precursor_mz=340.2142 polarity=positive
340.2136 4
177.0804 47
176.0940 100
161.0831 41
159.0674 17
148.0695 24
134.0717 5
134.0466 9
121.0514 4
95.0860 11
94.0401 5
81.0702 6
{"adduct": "[M+H]+", "formula": "C19H25N5O", "groups": "pyrimidine", "smiles": "c1nc(C2CC2)nc(N)c1-c1noc(C2CCC3CCCCC3C2)n1", "instrument": "Bruker timsTOF Pro 2", "collision_energy": "60 eV", "ccs": "193.9"}
